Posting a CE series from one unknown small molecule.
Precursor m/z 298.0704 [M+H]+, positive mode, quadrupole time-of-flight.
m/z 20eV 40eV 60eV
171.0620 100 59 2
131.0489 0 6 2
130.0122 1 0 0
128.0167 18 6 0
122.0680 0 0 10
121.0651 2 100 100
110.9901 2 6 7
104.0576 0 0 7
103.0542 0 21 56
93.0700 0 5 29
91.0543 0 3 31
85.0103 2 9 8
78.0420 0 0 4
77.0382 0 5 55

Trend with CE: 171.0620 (C9H9F2O+) dominant early, 121.0651 (C8H9O+) dominant late.
Q: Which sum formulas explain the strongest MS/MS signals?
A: 171.0620 C9H9F2O+; 128.0167 C5H6NOS+; 121.0651 C8H9O+; 103.0542 C8H7+; 93.0700 C7H9+; 91.0543 C7H7+; 77.0382 C6H5+
Q: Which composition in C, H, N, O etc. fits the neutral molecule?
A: C14H13F2NO2S
Q: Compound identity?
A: N-{1-[4-(difluoromethoxy)phenyl]ethyl}thiophene-3-carboxamide
Q: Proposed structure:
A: FC(F)Oc1ccc(C(C)NC(=O)c2ccsc2)cc1
